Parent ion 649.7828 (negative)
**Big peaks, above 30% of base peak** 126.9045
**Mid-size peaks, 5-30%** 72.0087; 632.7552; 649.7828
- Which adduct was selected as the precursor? [M-H]-
- Molecular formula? C15H12I3NO4
- Any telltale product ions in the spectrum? 126.9045 = iodide
- Chemical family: Carboxylic acids and derivatives / Amino acids, peptides, and analogues
- What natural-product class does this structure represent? Amino acids and Peptides; Small peptides; Aminoacids
- Identify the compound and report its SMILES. NC(Cc1cc(I)c(Oc2ccc(O)c(I)c2)c(I)c1)C(=O)O
- Title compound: liothyronine
- Characteristic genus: Homo
- Which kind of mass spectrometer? Orbitrap ID-X
- CE: NCE 20%
